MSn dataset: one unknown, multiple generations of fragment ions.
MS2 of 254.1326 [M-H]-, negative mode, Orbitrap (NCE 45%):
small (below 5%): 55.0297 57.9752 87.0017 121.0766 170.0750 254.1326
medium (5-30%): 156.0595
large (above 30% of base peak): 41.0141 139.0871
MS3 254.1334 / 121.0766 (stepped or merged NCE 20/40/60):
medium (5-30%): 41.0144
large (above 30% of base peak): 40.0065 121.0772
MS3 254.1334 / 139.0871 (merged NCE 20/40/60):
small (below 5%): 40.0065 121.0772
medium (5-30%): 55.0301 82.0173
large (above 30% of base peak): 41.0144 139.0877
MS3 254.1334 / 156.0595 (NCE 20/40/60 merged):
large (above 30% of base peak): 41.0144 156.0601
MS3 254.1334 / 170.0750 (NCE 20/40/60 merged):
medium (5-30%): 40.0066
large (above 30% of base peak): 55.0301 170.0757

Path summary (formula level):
C12H20N3OS-, minus C6H10O gives C6H10N3S-
C12H20N3OS-, minus C5H8O gives C7H12N3S-
1. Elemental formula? C12H21N3OS
2. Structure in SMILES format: CC(C)(C)c1nsc(NCC2(O)CCCC2)n1
